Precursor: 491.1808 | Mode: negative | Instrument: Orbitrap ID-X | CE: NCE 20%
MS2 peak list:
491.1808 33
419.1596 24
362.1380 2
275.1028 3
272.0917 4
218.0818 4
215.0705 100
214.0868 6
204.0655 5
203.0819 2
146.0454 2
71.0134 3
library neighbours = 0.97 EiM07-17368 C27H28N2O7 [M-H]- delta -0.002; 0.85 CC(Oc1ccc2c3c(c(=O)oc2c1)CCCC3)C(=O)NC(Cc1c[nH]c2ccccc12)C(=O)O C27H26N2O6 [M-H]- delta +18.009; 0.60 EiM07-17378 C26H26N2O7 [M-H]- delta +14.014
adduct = [M-H]-
formula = C27H28N2O7
precursor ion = C27H27N2O7-
fragments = 419.1596 C24H23N2O5-, 272.0917 C15H14NO4-, 218.0818 C12H12NO3-, 215.0705 C13H11O3-, 214.0868 C13H12NO2-, 204.0655 C11H10NO3-, 71.0134 C3H3O2-
smiles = Cc1c(OCC(=O)NC(Cc2ccccc2)C(=O)NCCC(=O)O)ccc2c3c(c(=O)oc12)CCC3
name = EiM07-17364
